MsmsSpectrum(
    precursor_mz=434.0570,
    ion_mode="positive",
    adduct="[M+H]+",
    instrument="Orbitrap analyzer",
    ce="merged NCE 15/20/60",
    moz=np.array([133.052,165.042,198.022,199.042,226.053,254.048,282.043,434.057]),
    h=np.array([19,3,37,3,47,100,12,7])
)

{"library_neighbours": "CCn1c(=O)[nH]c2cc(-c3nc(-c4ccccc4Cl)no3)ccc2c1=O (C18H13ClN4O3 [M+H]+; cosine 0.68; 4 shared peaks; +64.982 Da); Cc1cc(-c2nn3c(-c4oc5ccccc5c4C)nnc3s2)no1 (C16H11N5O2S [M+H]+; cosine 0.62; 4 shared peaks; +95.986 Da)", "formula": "C19H16ClN3O5S", "fragments": "254.048 C11H12NO4S+, 226.053 C10H12NO3S+, 198.022 C8H8NO3S+", "name": "4-{[3-(2-CHLOROPHENYL)-1,2,4-OXADIAZOL-5-YL]METHYL}-6-(ETHANESULFONYL)-3,4-DIHYDRO-2H-1,4-BENZOXAZIN-3-ONE", "smiles": "c1(-c2noc(CN3C(=O)COc4ccc(S(=O)(=O)CC)cc43)n2)ccccc1Cl"}
